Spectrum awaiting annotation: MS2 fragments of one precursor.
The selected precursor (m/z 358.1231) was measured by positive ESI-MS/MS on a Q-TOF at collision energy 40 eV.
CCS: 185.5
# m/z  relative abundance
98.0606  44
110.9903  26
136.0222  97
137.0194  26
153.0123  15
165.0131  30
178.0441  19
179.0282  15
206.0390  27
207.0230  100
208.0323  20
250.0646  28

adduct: [M+H]+
formula: C18H19N3O3S
smiles: Cc1ccccc1OCCNC(=O)CCc1nnc(-c2ccsc2)o1
name: N-[2-(2-methylphenoxy)ethyl]-3-[5-(thiophen-3-yl)-1,3,4-oxadiazol-2-yl]propanamide
